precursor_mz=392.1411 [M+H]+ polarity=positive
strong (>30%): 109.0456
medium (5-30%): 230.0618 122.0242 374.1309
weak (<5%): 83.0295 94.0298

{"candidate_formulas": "C22H18FN3O3 (+1.5 ppm), C12H24F3N5O2S2 (+3.8 ppm), C17H24F3N3S2 (-6.5 ppm), C12H22FN9OS2 (-8.8 ppm), C21H26ClNO2S (-8.8 ppm); 127 CHNOPSFCl formulas within 10 ppm", "formula": "C22H18FN3O3", "neutral_losses": "H2O (water) to 374.1309", "groups": "amide, lactam, benzene ring, pyridine, aryl fluoride", "name": "2-[(2-fluorophenyl)methoxy]-N-(2-oxo-1,2,3,4-tetrahydroquinolin-7-yl)pyridine-3-carboxamide", "smiles": "O=C1CCc2ccc(NC(=O)c3cccnc3OCc3ccccc3F)cc2N1", "instrument": "Bruker timsTOF Pro 2", "collision_energy": "40 eV", "ccs": "193.9"}
